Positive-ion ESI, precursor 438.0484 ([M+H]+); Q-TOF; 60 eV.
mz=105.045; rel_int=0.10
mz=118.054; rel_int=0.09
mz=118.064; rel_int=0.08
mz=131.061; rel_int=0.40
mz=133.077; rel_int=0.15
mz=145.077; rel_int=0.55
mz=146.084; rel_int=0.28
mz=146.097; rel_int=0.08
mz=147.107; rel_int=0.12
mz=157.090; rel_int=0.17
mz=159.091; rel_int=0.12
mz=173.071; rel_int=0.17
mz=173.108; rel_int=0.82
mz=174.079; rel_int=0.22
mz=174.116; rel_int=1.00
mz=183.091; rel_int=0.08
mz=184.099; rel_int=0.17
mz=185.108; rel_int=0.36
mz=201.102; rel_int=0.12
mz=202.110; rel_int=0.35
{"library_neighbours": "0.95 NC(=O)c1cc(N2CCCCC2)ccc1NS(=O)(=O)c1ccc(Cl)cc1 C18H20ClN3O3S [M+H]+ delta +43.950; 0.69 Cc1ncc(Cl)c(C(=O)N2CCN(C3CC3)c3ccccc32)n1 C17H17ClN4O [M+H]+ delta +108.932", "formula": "C18H20BrN3O3S", "fragments": "174.116 C11H14N2+; 173.108 C11H13N2+; 145.077 C9H9N2+", "groups": "amide; aniline nitrogen; sulfonamide; benzene ring; piperidine; aryl bromide", "smiles": "NC(=O)c1cc(N2CCCCC2)ccc1NS(=O)(=O)c1cccc(Br)c1"}
